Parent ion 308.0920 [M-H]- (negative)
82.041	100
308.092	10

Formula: C13H16ClN5O2
Precursor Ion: C13H15ClN5O2-
Fragments: 82.041 C3H4N3-
Smiles: CCOc1ncc(C(=O)NCCn2cnnc2C)cc1Cl
Instrument: Bruker timsTOF Pro 2
Collision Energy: 20/40/60 eV combined
Ccs: 178.1
